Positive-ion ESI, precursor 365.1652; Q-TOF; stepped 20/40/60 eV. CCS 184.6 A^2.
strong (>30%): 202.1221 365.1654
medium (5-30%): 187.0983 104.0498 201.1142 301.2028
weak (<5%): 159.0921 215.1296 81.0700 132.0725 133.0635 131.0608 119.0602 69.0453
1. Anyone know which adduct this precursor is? [M+H]+
2. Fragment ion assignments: 201.1142 C11H13N4+, 187.0983 C10H11N4+
3. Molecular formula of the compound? C17H24N4O3S
4. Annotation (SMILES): CC(C)c1n[nH]c(-c2ccccc2NS(=O)(=O)CC2CCCCO2)n1
